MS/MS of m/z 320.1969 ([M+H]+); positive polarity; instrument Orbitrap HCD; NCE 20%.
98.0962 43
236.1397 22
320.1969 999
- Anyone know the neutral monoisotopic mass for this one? 319.1896
- Formula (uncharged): C17H25N3O3
- What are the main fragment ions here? 98.0962 C6H12N+
- Please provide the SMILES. CN1CCC(NC(=O)c2ccnc(OC3CCOCC3)c2)CC1
